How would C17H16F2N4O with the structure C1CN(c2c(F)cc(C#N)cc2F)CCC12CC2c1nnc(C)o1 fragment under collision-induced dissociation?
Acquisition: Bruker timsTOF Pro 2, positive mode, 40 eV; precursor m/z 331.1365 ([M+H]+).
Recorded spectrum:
Strong at m/z 165.027 [C8H3F2N2+], 165.103 [C9H13N2O+], 167.042 [C8H5F2N2+], 233.089 [C13H11F2N2+].
Medium at m/z 77.039, 79.055 [C6H7+], 81.070 [C6H9+], 91.055, 93.071, 106.066, 111.056 [C5H7N2O+], 177.103 [C10H13N2O+], 181.058 [C9H7F2N2+], 219.073 [C12H9F2N2+], 244.069, 257.089.
Collision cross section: 172.6
